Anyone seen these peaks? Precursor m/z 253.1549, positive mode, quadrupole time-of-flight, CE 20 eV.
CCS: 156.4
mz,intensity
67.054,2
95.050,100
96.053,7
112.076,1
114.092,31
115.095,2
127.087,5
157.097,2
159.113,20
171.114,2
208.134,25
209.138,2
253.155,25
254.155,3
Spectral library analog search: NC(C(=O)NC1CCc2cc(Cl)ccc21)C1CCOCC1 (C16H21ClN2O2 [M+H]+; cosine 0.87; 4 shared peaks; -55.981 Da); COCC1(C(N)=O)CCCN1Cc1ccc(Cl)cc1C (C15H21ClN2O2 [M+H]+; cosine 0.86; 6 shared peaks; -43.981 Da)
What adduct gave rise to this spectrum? [M+H]+
If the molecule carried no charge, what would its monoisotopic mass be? 252.1474
So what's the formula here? C13H20N2O3
Which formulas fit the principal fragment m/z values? 208.134 C12H18NO2+; 159.113 C7H15N2O2+; 127.087 C6H11N2O+; 114.092 C6H12NO+; 95.050 C6H7O+
Neutral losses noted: CH3NO (formamide (or NH3 + CO)) to 208.134
functional_groups: amide, methoxy, tertiary amine, pyrrolidine, furan
Any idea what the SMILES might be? COCC1(C(N)=O)CCCN1Cc1occc1C
